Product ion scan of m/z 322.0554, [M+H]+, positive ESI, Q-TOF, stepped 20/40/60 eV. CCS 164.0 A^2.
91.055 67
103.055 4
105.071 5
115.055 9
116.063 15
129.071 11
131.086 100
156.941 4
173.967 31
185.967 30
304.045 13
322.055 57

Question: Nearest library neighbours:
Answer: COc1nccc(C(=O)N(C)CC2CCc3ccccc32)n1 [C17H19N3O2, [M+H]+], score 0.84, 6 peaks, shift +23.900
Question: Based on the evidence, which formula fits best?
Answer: C14H16BrN3O
Question: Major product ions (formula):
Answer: 185.967 C5H5BrN3+; 173.967 C4H5BrN3+; 131.086 C10H11+; 116.063 C9H8+; 91.055 C7H7+
Question: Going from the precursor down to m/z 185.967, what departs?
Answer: C9H12O
Question: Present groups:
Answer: alcohol; benzene ring; pyrimidine; aryl bromide
Question: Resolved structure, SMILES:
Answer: OCCC(CNc1ncc(Br)cn1)c1ccccc1
Question: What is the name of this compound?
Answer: 4-[(5-bromopyrimidin-2-yl)amino]-3-phenylbutan-1-ol
